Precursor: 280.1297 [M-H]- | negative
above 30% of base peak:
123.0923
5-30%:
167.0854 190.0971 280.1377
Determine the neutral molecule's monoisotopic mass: 281.1376. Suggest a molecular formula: C13H19N3O4. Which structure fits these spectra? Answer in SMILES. CC(C)c1cc(C(=O)N2CCOC(C(=O)O)C2)n(C)n1. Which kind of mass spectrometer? Bruker timsTOF Pro 2. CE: 40 eV. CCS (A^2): 169.6.
